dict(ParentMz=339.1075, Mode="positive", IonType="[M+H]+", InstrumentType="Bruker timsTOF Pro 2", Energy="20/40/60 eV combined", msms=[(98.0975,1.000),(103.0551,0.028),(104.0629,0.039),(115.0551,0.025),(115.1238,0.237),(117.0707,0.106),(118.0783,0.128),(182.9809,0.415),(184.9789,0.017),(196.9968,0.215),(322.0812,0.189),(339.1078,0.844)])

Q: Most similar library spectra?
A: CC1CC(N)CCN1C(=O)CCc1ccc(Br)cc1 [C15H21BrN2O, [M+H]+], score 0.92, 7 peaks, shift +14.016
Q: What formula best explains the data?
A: C16H23BrN2O
Q: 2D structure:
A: c1(CCC(=O)N2CCC(N)CC2C)ccc(Br)c(C)c1
Q: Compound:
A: 1-(4-amino-2-methylpiperidin-1-yl)-3-(4-bromo-3-methylphenyl)propan-1-one
